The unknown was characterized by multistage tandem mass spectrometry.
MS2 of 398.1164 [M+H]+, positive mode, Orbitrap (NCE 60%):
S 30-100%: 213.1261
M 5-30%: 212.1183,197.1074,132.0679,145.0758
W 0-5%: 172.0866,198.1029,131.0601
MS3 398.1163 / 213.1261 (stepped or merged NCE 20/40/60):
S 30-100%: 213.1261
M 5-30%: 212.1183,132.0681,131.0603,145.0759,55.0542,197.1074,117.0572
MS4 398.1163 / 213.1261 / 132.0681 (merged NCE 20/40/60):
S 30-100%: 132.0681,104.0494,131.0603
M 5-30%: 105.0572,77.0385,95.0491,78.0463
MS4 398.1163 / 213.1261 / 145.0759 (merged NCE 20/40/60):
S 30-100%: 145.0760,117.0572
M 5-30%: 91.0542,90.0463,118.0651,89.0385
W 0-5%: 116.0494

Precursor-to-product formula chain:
C20H20N3O4S+, minus C7H5O4S gives C13H15N3+
Question: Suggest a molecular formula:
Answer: C20H19N3O4S
Question: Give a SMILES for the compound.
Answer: c1ccc(-c2cn3c(n2)CCCC3)c(NS(=O)(=O)c2ccc3c(c2)OCO3)c1
